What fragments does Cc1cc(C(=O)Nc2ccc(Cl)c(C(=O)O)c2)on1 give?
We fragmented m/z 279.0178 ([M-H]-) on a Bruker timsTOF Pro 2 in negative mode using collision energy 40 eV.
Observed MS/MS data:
mz,intensity
102.0359,27
114.0340,69
116.0151,17
151.9889,8
158.0258,6
199.0512,100
